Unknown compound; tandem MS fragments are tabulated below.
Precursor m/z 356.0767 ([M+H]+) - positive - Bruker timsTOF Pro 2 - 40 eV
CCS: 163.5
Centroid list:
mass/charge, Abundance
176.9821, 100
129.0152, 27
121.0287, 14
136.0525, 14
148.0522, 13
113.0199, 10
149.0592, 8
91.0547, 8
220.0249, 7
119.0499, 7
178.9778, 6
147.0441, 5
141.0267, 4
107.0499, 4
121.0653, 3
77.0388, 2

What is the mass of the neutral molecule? 355.0690. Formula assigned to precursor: C16H16F2NO4S+. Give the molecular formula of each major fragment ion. 220.0249 C8H8F2NO2S+, 176.9821 C6H3F2O2S+, 149.0592 C9H9O2+, 148.0522 C9H8O2+, 147.0441 C9H7O2+, 121.0287 C7H5O2+, 113.0199 C6H3F2+, 91.0547 C7H7+. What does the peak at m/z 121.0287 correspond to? C7H5O2+. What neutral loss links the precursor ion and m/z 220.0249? C8H8O2. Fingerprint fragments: 77.0388 = phenyl. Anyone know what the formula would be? C16H15F2NO4S. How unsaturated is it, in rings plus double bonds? 9. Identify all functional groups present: sulfonamide; benzene ring; aryl fluoride. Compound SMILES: CN(CC1COc2ccccc2O1)S(=O)(=O)c1ccc(F)cc1F. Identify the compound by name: N-[(2,3-dihydro-1,4-benzodioxin-2-yl)methyl]-2,4-difluoro-N-methylbenzene-1-sulfonamide.
